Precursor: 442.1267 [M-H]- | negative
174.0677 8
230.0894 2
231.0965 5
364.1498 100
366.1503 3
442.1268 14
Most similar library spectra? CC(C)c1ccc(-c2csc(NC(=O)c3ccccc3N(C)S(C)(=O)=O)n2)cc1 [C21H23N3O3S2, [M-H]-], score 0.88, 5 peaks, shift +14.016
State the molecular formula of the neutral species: C22H25N3O3S2
Give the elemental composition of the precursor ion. C22H24N3O3S2-
Label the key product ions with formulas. 364.1498 C21H22N3OS-, 231.0965 C13H15N2S-
Neutral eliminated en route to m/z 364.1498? CH2O2S
Rings/DBs: 12
Substructure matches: amide, aniline nitrogen, sulfonamide, benzene ring, thiazole
Please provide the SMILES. CCC(C)c1ccc(-c2csc(NC(=O)c3ccccc3N(C)S(C)(=O)=O)n2)cc1
Name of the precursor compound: N-{4-[4-(butan-2-yl)phenyl]-1,3-thiazol-2-yl}-2-(N-methylmethanesulfonamido)benzamide
Instrument: Bruker timsTOF Pro 2
Which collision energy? 20/40/60 eV combined
CCS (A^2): 214.9
